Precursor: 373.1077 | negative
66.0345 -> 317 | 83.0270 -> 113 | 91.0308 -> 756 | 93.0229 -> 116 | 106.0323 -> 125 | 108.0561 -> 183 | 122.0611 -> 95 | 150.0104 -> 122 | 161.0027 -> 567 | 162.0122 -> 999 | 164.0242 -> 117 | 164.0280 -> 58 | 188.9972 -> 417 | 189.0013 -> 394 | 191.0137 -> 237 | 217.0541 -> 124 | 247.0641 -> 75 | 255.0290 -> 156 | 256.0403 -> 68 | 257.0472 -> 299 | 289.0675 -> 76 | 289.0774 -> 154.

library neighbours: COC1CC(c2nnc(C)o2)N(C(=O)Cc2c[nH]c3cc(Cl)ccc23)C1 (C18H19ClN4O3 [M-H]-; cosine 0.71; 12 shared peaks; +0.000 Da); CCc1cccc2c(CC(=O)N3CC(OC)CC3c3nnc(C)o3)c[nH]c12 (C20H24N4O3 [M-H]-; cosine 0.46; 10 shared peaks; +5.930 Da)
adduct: [M-H]-
formula: C18H19ClN4O3
precursor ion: C18H18ClN4O3-
groups: amide; methoxy; benzene ring; indole; pyrrolidine; aryl chloride
smiles: COC1CC(c2nnc(C)o2)N(C(=O)Cc2c[nH]c3ccc(Cl)cc23)C1
instrument: Bruker timsTOF Pro 2
collision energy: 60 eV
ccs: 182.5
